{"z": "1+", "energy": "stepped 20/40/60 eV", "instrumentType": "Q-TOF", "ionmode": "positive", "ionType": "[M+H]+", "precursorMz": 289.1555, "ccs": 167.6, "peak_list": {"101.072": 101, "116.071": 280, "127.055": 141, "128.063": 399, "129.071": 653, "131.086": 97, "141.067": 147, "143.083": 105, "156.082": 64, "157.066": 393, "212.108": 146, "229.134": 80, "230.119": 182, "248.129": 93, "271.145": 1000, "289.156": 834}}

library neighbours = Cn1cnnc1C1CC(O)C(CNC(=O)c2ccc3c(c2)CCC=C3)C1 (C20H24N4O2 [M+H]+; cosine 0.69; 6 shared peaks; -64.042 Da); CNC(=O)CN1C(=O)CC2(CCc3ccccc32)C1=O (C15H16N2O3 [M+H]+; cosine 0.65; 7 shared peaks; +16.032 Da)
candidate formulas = C14H25O4P (-2.9 ppm), C16H20N2O3 (+2.9 ppm), C10H22F2N2O5 (-5.0 ppm), C9H17FN8O2 (+8.2 ppm), C13H24N2O3S (-8.8 ppm); 21 CHNOPSFCl formulas within 10 ppm
formula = C16H20N2O3
fragments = 271.145 C16H19N2O2+, 157.066 C11H9O+, 129.071 C10H9+, 128.063 C10H8+, 116.071 C5H10NO2+
smiles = CC(=O)N1CC(NC(=O)C2(O)CCc3ccccc3C2)C1
name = N-(1-acetylazetidin-3-yl)-2-hydroxy-1,2,3,4-tetrahydronaphthalene-2-carboxamide
